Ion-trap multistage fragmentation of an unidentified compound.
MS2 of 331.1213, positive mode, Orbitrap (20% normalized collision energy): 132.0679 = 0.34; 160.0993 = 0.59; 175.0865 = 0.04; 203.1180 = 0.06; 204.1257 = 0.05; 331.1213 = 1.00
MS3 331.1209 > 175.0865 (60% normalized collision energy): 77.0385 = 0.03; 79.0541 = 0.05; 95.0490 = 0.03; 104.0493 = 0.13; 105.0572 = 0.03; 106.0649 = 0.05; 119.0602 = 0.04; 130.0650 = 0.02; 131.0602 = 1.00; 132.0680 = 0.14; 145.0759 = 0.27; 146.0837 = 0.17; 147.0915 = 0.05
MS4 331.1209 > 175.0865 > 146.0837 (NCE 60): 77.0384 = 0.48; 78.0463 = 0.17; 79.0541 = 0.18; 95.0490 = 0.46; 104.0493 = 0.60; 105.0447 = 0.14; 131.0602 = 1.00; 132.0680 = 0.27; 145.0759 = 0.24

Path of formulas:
C18H20ClN2O2+ -(C8H9ClO)-> C10H11N2O+ -(CHO)-> C9H10N2+
Q: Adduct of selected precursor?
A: [M+H]+
Q: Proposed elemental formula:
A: C18H19ClN2O2
Q: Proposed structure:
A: CCOCCn1c(COc2ccc(Cl)cc2)nc2ccccc21
